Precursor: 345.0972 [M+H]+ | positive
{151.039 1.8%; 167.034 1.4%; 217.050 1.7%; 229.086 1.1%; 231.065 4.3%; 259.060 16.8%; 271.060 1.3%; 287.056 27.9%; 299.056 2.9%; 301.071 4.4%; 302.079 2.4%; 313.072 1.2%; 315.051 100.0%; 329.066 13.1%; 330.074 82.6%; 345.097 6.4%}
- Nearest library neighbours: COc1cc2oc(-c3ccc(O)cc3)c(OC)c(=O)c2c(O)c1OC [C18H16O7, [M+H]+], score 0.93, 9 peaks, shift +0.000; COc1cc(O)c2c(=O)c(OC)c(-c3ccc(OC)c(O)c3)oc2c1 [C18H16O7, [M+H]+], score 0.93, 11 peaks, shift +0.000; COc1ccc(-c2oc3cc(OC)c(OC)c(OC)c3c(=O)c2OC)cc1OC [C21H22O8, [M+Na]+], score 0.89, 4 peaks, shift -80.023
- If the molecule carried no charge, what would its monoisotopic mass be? 344.0896
- what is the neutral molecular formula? C18H16O7
- Structural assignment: COc1cc(O)c2c(=O)c(OC)c(-c3ccc(O)c(OC)c3)oc2c1
- Identify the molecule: Pachypodol
- Reported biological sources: Pogostemon cablin, Physalis coztomatl, Melicope viticina, Melicope semecarpifolia, among others
- MS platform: Orbitrap ID-X
- Collision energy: NCE 45
